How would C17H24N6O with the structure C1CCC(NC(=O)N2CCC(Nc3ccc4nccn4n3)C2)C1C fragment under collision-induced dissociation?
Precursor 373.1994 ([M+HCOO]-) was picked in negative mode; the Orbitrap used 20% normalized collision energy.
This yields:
| m/z | rel. int. | ion |
|---|---|---|
| 44.998 | 42 |  |
| 202.110 | 100 | C10H12N5- |
| 327.194 | 38 | C17H23N6O- |
